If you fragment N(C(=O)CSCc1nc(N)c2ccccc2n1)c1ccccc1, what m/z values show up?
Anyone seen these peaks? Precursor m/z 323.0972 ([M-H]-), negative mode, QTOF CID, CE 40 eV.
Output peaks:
strong (>30%): 188.029 [C9H6N3S-] 158.072 [C9H8N3-] 117.045
medium (5-30%): 170.072 161.018 155.049 131.038 92.051 [C6H6N-]
CCS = 175.6
